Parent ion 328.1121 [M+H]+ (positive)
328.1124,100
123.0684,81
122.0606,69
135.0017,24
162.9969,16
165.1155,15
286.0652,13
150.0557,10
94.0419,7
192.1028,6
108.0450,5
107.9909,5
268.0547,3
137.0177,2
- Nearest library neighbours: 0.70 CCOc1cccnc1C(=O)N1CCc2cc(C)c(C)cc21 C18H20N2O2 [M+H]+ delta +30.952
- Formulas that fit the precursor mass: C15H11F2N7 (+1.3 ppm), C17H17N3O2S (+2.1 ppm), C15H22NO3PS (-3.0 ppm), C13H17N3O7 (-5.6 ppm); 58 CHNOPSFCl formulas within 10 ppm
- Provide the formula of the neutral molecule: C17H17N3O2S
- Assign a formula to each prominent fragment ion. 286.0652 C14H12N3O2S+, 192.1028 C11H14NO2+, 165.1155 C10H15NO+, 162.9969 C7H3N2OS+, 150.0557 C8H8NO2+, 135.0017 C6H3N2S+, 123.0684 C7H9NO+, 122.0606 C7H8NO+
- Output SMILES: CC(C)Oc1ccc(N(C)C(=O)c2nc3cccnc3s2)cc1
- Instrument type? Bruker timsTOF Pro 2
- Energy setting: stepped 20/40/60 eV
- Collision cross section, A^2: 177.6
